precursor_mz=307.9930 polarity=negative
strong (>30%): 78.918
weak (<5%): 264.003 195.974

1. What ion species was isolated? [M-H]-
2. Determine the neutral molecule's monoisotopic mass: 309.0001
3. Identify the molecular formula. C13H12BrNO3
4. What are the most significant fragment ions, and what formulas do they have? 78.918 Br-
5. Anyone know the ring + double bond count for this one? 8
6. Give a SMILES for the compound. O=C(O)C1(C(=O)N2CCc3ccc(Br)cc32)CC1
7. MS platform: Bruker timsTOF Pro 2
8. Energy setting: stepped 20/40/60 eV
9. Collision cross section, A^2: 175.8
